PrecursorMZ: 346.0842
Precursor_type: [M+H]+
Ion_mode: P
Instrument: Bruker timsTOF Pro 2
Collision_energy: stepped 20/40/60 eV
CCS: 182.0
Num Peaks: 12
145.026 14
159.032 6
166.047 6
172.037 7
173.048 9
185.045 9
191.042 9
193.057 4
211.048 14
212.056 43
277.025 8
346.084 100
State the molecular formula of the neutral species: C14H14F3N3O2S
In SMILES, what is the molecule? CC1(NS(=O)(=O)c2cnn(-c3cccc(C(F)(F)F)c3)c2)CC1
